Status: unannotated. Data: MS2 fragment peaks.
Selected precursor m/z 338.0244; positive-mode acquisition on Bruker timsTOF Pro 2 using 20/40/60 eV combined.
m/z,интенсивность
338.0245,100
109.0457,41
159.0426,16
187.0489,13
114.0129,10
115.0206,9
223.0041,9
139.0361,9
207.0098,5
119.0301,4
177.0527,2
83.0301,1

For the [M+H]+ case the neutral comes to 338.0244 - 1.0073 = 337.0171 Da.
formula_candidates=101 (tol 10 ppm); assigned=C11H10F3N3O2S2; error=+1.4 ppm; rdbe=7
Working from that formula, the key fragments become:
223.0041 C8H6F3O2S+, loss of C3H5N3S
159.0426 C8H6F3+, loss of C3H5N3O2S2
115.0206 C5H7OS+, loss of C6H4F3N3OS
Each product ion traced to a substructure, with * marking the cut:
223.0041 *S(=O)(=O)c1ccc(CC(F)(F)F)cc1
159.0426 *c1ccc(CC(F)(F)F)cc1
Hence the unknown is CN(c1nncs1)S(=O)(=O)c1ccc(CC(F)(F)F)cc1, corresponding to C11H10F3N3O2S2.
